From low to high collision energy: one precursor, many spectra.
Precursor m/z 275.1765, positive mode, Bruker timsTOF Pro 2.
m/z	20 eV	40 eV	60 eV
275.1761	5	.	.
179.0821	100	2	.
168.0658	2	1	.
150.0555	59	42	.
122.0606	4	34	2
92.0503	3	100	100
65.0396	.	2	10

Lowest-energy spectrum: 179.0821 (C9H11N2O2+) on top. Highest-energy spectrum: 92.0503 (C6H6N+) on top.
adduct	[M+H]+
fragments	179.0821 C9H11N2O2+, 150.0555 C8H8NO2+, 122.0606 C7H8NO+, 92.0503 C6H6N+
formula	C16H22N2O2
smiles	C1CC1C1N(C(=O)c2ncc(C)cc2OC)CC1(C)C
